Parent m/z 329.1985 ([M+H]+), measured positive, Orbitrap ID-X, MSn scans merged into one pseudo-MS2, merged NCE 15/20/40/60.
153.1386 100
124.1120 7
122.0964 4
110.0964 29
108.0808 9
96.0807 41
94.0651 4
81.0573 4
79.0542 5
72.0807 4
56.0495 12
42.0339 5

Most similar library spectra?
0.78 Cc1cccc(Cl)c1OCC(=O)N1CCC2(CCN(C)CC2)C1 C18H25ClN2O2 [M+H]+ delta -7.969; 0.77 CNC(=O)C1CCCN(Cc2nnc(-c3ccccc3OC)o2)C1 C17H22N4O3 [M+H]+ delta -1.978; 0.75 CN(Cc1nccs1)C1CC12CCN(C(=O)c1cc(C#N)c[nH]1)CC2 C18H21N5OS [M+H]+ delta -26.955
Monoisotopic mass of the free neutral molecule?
328.1899
Top-ranked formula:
C18H24N4O2
Mass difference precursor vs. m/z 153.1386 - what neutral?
C9H8N2O2
Annotation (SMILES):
COc1ccc(-c2noc(C(C)N3CCC4(CCNC4)C3)n2)cc1
